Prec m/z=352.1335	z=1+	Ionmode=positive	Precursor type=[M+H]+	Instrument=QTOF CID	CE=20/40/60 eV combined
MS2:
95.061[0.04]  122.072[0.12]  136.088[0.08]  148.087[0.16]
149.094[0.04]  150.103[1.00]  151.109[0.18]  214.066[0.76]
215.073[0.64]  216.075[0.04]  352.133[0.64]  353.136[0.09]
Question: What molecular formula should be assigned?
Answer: C16H21N3O4S
Question: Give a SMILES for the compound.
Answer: CCOc1ccc(OC(C)c2nnc3n2CCS(=O)(=O)CC3)cc1
Question: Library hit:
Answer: 3-[1-(4-ethoxyphenoxy)ethyl]-5H,6H,8H,9H-7lambda6-[1,2,4]triazolo[4,3-d][1,4]thiazepine-7,7-dione
